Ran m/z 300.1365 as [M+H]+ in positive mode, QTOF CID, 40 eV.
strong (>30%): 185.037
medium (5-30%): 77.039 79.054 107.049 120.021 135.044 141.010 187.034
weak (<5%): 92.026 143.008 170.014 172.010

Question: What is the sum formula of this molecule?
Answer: C15H22ClNO3
Question: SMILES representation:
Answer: COc1cc(CNC2CCC(O)CC2)cc(Cl)c1OC
